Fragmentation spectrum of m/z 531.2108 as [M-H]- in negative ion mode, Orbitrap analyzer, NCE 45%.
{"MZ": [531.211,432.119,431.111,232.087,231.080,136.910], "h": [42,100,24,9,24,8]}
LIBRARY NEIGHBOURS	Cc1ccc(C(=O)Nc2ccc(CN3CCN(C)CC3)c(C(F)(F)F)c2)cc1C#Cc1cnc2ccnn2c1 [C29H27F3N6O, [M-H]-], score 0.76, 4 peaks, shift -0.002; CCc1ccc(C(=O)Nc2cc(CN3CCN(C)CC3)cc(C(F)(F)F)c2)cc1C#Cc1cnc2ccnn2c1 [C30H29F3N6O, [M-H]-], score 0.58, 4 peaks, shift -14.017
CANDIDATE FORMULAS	C24H36ClF2N4O3P (-0.2 ppm), C19H34ClN10O4P (-1.9 ppm), C13H32F4N10O6S (+3.3 ppm), C29H27F3N6O (-3.3 ppm); 204 CHNOPSFCl formulas within 5 ppm
FORMULA	C29H27F3N6O
GROUPS	amide; tertiary amine; benzene ring; pyridine; piperazine; pyrazole; trifluoromethyl
SMILES	Cc1ccc(C(=O)Nc2ccc(CN3CCN(C)CC3)c(C(F)(F)F)c2)cc1C#Cc1cnc2[nH]ncc2c1
